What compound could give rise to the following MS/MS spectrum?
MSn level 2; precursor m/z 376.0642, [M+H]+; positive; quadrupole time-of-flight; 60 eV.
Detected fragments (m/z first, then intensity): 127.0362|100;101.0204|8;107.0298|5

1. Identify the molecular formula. C16H13F4NO3S
2. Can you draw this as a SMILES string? CC(C(=O)Nc1cc(F)ccc1F)S(=O)(=O)Cc1ccc(F)c(F)c1
